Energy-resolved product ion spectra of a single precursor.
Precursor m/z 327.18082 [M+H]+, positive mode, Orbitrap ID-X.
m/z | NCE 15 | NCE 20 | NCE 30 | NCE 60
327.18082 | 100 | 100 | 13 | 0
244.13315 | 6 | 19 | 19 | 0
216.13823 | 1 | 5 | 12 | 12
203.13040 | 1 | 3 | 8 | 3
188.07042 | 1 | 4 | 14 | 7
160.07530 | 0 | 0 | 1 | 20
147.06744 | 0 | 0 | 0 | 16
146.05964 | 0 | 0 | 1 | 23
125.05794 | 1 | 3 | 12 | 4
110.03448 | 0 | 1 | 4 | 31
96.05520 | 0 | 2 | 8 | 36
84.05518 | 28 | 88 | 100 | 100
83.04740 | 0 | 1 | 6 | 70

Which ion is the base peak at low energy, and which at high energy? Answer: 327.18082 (C18H23N4O2+) and 84.05518 (C3H6N3+), respectively.
Fragments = 244.13315 C15H18NO2+; 216.13823 C14H18NO+; 188.07042 C11H10NO2+; 160.07530 C10H10NO+; 146.05964 C9H8NO+; 125.05794 C5H7N3O+; 110.03448 C4H4N3O+; 96.05520 C4H6N3+
Formula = C18H22N4O2
Smiles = CC(C)CCn1ccc2c(OCC(=O)Nc3ncc[nH]3)cccc21
